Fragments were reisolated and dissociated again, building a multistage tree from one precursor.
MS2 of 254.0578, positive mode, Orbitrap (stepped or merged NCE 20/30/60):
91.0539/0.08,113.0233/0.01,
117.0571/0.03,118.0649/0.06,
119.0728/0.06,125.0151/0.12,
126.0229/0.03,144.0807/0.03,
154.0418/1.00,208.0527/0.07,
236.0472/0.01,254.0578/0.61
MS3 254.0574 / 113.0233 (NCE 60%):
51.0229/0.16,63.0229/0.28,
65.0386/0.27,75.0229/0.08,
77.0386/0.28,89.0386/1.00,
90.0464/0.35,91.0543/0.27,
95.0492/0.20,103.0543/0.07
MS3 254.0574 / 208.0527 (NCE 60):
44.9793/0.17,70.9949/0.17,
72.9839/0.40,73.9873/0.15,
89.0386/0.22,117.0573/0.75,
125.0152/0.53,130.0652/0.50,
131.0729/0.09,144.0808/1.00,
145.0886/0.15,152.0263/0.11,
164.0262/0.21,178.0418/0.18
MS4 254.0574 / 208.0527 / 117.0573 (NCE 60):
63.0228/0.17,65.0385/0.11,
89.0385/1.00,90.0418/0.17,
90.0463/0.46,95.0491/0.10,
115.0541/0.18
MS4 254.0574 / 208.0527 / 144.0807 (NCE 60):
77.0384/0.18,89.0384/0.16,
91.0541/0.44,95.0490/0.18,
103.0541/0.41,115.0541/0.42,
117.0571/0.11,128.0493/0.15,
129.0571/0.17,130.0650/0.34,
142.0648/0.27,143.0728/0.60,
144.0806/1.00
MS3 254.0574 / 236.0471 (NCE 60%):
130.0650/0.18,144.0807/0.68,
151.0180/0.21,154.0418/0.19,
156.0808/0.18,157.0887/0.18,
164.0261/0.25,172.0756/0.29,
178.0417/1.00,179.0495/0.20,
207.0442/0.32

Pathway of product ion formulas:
C12H13ClNO3+, minus C7H8ClN gives C5H5O3+
C12H13ClNO3+, minus CH2O2 gives C11H11ClNO+, minus C3H4ClO gives C8H7N+
C12H13ClNO3+, minus CH2O2 gives C11H11ClNO+, minus CHClO gives C10H10N+
C12H13ClNO3+, minus H2O gives C12H11ClNO2+
adduct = [M+H]+
formula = C12H12ClNO3
smiles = Cc1ccc(Cl)cc1N1CC(C(=O)O)CC1=O
name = 1-(5-chloro-2-methylphenyl)-5-oxopyrrolidine-3-carboxylic acid
